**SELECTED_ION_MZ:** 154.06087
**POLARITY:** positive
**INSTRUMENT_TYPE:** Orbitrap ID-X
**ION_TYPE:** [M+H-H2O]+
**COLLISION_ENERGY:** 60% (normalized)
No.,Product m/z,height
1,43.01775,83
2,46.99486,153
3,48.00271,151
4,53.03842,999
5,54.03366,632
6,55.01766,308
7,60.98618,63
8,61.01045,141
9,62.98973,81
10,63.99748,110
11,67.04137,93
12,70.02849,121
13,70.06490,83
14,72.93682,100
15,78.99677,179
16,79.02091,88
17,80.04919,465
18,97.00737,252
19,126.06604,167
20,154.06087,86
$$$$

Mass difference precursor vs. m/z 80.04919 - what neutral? CH2N2O2. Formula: C6H9N3O3. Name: (2S)-2-amino-6-diazo-5-oxohexanoic acid. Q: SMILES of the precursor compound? [N-]=[N+]=CC(=O)CCC(N)C(=O)O.
